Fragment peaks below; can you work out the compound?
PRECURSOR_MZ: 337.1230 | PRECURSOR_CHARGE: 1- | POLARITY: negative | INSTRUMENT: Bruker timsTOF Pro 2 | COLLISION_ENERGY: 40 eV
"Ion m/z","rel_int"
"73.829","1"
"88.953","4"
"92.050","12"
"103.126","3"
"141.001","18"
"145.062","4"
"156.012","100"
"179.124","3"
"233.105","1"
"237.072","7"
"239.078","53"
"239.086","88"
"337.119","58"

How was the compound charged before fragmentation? [M-H]-
What's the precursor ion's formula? C16H21N2O4S-
Molecular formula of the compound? C16H22N2O4S
RDBE: 7
Structure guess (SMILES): O=C(C1CCCO1)N1CCCC(NS(=O)(=O)c2ccccc2)C1
Any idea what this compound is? N-[1-(oxolane-2-carbonyl)piperidin-3-yl]benzenesulfonamide
